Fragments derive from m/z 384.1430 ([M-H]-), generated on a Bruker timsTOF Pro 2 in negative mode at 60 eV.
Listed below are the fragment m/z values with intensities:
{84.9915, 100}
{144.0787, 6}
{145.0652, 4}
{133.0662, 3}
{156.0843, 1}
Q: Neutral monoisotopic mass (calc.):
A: 385.1501
Q: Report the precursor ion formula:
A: C19H21F3NO4-
Q: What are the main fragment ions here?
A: 145.0652 C10H9O-, 84.9915 CF3O-
Q: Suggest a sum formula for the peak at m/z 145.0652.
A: C10H9O-
Q: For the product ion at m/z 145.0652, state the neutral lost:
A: C9H12F3NO3
Q: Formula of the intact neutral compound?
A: C19H22F3NO4
Q: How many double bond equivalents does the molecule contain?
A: 8
Q: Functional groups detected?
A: amide, benzene ring, trifluoromethyl
Q: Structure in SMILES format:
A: C1CC2(CO1)CC2C(=O)NC1(c2cccc(OC(F)(F)F)c2)CCOCC1
